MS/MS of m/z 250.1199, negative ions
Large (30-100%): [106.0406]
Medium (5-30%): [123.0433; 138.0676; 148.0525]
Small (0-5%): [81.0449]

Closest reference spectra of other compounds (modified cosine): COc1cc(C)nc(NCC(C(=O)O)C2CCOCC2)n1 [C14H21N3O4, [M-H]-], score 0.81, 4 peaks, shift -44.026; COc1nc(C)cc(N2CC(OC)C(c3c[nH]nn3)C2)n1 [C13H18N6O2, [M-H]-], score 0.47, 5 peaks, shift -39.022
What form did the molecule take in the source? [M-H]-
What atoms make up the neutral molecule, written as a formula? C12H17N3O3
MS2 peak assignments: 148.0525 C7H6N3O-; 138.0676 C6H8N3O-; 106.0406 C5H4N3-; 81.0449 C4H5N2-
Give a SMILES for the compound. COc1cc(C)nc(NC2CCCC2C(=O)O)n1
Instrument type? Bruker timsTOF Pro 2
Collision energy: 60 eV
CCS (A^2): 166.1
